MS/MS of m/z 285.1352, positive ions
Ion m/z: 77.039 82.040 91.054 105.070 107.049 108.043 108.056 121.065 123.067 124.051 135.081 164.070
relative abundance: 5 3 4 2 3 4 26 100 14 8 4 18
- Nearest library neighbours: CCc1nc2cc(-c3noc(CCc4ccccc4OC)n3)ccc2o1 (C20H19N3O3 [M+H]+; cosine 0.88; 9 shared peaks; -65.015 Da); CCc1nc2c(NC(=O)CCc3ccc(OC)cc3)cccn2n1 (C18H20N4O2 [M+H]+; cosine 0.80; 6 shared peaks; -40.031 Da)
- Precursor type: [M+H]+
- Composition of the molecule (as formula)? C15H16N4O2
- how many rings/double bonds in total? 10
- Functional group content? methoxy, benzene ring, pyrazole
- Predicted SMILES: COc1ccc(CCc2nc(-c3cnn(C)c3)no2)cc1
- Instrument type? Bruker timsTOF Pro 2
- Which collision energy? 40 eV
- Collision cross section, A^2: 174.8
